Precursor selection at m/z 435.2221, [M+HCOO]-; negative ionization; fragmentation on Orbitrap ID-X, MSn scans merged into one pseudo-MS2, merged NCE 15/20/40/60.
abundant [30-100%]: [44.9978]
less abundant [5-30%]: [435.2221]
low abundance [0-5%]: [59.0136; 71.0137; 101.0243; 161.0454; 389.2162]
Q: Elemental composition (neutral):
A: C19H34O8
Q: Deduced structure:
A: CC(C=CC1(O)C(C)CC(O)CC1(C)C)OC1OC(CO)C(O)C(O)C1O
Q: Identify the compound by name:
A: (3S,5R,6S,7E,9x)-7-Megastigmene-3,6,9-triol 9-glucoside
